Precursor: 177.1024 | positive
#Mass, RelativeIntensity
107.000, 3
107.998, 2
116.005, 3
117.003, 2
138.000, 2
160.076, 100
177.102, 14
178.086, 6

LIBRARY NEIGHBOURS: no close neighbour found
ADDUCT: [M+H]+
CANDIDATE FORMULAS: C10H12N2O (+0.9 ppm)
FORMULA: C10H12N2O
FRAGMENTS: 160.076 C10H10NO+
RDBE: 6
INSTRUMENT: Orbitrap ID-X
COLLISION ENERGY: NCE 15%
